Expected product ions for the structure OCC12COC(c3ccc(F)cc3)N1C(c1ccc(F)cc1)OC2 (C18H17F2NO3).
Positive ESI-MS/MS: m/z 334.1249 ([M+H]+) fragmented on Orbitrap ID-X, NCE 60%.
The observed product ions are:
m/z  INTENSITY
41.039  16
56.049  6
57.033  29
58.065  4
68.049  90
86.060  24
97.045  7
109.045  100
122.040  7
124.056  31
136.056  7
150.071  3
